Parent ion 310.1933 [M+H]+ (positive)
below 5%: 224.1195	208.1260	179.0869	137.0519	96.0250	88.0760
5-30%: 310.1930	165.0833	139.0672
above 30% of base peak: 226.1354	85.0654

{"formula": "C16H24FN3O2", "rdbe": "6", "name": "1-(5-fluoropyridin-2-yl)-4-[2-(oxan-2-yloxy)ethyl]piperazine", "smiles": "Fc1ccc(N2CCN(CCOC3CCCCO3)CC2)nc1", "instrument": "Bruker timsTOF Pro 2", "collision_energy": "stepped 20/40/60 eV", "ccs": "171.9"}
